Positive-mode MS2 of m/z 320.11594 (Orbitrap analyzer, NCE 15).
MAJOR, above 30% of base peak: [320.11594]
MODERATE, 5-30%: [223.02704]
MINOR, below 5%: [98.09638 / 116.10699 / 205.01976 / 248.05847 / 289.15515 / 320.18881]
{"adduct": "[M+H]+", "formula": "C16H18ClN3O2", "precursor_ion": "C16H19ClN3O2+", "smiles": "CC1COCCN(C(=O)c2cc(-c3ccccc3Cl)n[nH]2)C1"}
